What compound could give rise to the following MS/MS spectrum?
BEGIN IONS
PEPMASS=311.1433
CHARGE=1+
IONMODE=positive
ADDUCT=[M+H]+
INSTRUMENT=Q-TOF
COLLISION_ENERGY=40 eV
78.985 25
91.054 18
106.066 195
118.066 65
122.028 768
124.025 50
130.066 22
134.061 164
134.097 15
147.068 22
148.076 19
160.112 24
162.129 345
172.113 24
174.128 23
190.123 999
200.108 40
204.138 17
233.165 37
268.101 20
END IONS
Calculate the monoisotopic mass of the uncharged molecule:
310.1351
The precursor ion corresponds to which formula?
C15H23N2O3S+
Label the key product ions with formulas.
190.123 C12H16NO+; 162.129 C11H16N+; 134.061 C8H8NO+; 122.028 C3H8NO2S+; 106.066 C7H8N+
Label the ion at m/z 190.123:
C12H16NO+
What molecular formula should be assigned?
C15H22N2O3S
Double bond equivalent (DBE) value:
6
Functional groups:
amide, sulfonamide, benzene ring
State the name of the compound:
N-[2-(1,2,3,4,5,6-hexahydro-1-benzazocin-1-yl)-2-oxoethyl]-N-methylmethanesulfonamide
Give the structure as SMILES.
CN(CC(=O)N1CCCCCc2ccccc21)S(C)(=O)=O
